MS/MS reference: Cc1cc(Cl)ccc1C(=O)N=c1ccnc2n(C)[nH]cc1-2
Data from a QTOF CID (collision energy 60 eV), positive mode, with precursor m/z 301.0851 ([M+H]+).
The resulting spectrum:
89.039 31 C7H5+
99.000 18
125.016 100 C7H6Cl+
153.011 12 C8H6ClO+
